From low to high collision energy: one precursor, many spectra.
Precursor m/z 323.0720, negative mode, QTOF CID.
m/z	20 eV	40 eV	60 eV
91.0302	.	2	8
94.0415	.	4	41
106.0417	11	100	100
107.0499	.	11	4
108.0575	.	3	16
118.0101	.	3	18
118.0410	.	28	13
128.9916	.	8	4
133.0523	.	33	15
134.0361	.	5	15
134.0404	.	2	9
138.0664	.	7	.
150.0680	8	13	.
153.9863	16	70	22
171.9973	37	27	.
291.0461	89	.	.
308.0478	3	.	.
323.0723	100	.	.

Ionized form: [M-H]-
Neutral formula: C14H14ClFN4O2
Annotated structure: COC1CC(c2ncn[nH]2)N(C(=O)c2ccc(F)c(Cl)c2)C1
